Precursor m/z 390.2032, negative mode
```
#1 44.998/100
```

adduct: [M+HCOO]-
neutral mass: 345.2052
candidate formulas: C19H27N3O3 (-0.7 ppm), C14H27F4N3O2 (+3.1 ppm), C19H30ClF2N (+4.4 ppm); 15 CHNOPSFCl formulas within 5 ppm
formula: C19H27N3O3
groups: amide; urea; benzene ring; pyrrolidine
smiles: CNC(=O)c1ccc(CNC(=O)N2CCC(C3CCOCC3)C2)cc1
instrument: Orbitrap ID-X
collision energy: NCE 60
